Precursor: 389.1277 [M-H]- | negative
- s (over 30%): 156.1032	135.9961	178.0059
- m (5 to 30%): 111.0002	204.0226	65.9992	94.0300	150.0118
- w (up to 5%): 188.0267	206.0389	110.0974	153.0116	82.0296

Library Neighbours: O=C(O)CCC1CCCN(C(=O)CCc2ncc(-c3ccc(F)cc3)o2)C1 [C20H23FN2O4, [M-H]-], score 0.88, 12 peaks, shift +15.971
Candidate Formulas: C20H29Cl2FS (-0.3 ppm), C20H23ClN2O4 (+0.9 ppm), C17H20FN6O2P (-5.0 ppm), C19H23F4O2P (-5.6 ppm), C10H27ClN8O2S2 (-9.5 ppm); 142 CHNOPSFCl formulas within 10 ppm
Formula: C20H23ClN2O4
Rdbe: 10
Smiles: C(Cc1ncc(-c2ccc(Cl)cc2)o1)C(=O)N1CCCC(CCC(=O)O)C1
Instrument: Bruker timsTOF Pro 2
Collision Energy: 60 eV
Ccs: 192.5
